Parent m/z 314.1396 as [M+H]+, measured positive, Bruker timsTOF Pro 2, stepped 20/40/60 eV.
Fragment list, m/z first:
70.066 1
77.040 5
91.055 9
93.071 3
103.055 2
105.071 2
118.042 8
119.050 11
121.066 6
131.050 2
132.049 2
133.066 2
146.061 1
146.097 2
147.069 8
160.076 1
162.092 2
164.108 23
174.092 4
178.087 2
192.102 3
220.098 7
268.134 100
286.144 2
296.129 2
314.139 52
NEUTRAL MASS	313.1314
FORMULA	C18H19NO4
FRAGMENTS	268.134 C17H18NO2+; 164.108 C10H14NO+; 147.069 C9H9NO+; 119.050 C8H7O+; 91.055 C7H7+
RDBE	10
NAME	4-(2-phenoxyethyl)-2,3,4,5-tetrahydro-1,4-benzoxazepine-5-carboxylic acid
SMILES	O=C(O)C1c2ccccc2OCCN1CCOc1ccccc1
